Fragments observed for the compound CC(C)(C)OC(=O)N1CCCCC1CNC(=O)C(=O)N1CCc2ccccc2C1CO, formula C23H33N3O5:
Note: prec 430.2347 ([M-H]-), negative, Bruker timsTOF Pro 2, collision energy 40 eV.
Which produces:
+ (up to 5%): [142.065 [C10H8N-]; 300.171 [C17H22N3O2-]; 326.151 [C18H20N3O3-]]
++ (5 to 30%): [132.082 [C9H10N-]; 186.057 [C11H8NO2-]; 144.082 [C10H10N-]; 158.061 [C10H8NO-]; 298.155 [C17H20N3O2-]; 73.066 [C4H9O-]]
+++ (over 30%): [139.088 [C7H11N2O-]; 130.067 [C9H8N-]]
